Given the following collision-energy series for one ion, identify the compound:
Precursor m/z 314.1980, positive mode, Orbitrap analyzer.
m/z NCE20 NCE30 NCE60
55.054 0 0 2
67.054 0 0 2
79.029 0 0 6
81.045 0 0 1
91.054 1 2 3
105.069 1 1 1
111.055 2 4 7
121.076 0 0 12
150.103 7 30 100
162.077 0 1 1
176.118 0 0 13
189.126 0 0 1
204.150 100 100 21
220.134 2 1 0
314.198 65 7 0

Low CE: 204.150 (C12H18N3+) most intense. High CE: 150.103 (C8H12N3+) most intense.
{"adduct": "[M+H]+", "fragments": "204.150 C12H18N3+, 176.118 C10H14N3+, 150.103 C8H12N3+, 121.076 C7H9N2+", "formula": "C17H23N5O", "smiles": "Cc1cnc(OC2CCN(c3ccnc(C(C)C)n3)CC2)nc1"}
